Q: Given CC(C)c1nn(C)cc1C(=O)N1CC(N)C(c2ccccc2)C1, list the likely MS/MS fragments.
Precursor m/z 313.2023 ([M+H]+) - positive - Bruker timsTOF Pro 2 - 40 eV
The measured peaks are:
83.061 2
92.050 4
95.061 6
106.065 3
123.056 21
123.092 11
124.076 3
133.076 15
151.087 100
